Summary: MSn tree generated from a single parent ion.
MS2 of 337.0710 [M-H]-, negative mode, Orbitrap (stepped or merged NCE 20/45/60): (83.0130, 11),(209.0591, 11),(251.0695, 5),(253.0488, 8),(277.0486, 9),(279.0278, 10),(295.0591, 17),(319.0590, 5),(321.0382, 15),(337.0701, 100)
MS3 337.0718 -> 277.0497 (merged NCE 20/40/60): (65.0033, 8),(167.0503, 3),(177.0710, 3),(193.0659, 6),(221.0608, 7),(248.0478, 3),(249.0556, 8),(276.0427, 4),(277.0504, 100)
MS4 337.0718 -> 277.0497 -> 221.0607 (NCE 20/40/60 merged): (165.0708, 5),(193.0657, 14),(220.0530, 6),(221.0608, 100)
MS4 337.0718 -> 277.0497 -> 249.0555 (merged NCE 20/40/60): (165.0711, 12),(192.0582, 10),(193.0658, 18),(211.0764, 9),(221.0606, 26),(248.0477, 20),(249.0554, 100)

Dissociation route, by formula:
C19H13O6- -(C2H4O2)-> C17H9O4- -(C2O2)-> C15H9O2-
C19H13O6- -(C2H4O2)-> C17H9O4- -(CO)-> C16H9O3-
Formula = C19H14O6
Class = Neoflavones
Smiles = CC(=O)c1c(O)c(C(C)=O)c2oc(=O)cc(-c3ccccc3)c2c1O
